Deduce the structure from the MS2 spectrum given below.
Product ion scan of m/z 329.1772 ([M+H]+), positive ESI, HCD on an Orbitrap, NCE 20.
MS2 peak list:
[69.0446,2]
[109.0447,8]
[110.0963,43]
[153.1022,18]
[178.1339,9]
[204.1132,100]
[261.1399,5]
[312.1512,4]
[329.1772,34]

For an [M+H]+ ion, the uncharged species has mass 329.1772 - 1.0073 = 328.1699 Da.
Candidate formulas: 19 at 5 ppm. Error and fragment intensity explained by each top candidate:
C18H21FN4O 0.0 ppm, 100%
C10H23ClF2N8 -0.9 ppm, 81%
C8H19F3N10O +1.2 ppm, 96%
C10H25FN6O3S +1.9 ppm, 79%
C15H22F2N4O2 -3.5 ppm, 98%
Highest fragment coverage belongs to C18H21FN4O, which deviates by 0.0 ppm and has RDBE 10.
Annotated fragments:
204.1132 C11H14N3O+, loss of C7H8FN
178.1339 C10H16N3+, loss of C8H6FNO
153.1022 C8H13N2O+, loss of C10H9FN2
110.0963 C7H12N+, loss of C11H10FN3O
109.0447 C7H6F+, loss of C11H16N4O; fluorobenzyl
Cleaved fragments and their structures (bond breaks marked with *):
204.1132 *C(=O)N1C2CCC1CC(n1cccn1)C2
178.1339 *N1C2CCC1CC(n1cccn1)C2
153.1022 *NC(=O)N1C2CCC1CC(*)C2
110.0963 *C1CC2CCC(C1)N2*
With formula C18H21FN4O, the structure that explains the spectrum is O=C(NCc1ccc(F)cc1)N1C2CCC1CC(n1cccn1)C2.
